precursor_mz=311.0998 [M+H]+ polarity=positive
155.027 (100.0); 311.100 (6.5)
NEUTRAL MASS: 310.0922
FORMULA: C13H18N4OS2
FRAGMENTS: 155.027 C6H7N2OS+
RDBE: 7
GROUPS: amide; thioether; imidazole; thiazole
SMILES: Cn1ccnc1SCC(=O)Nc1nc(C(C)(C)C)cs1
INSTRUMENT: Orbitrap ID-X
COLLISION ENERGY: 15% (normalized)
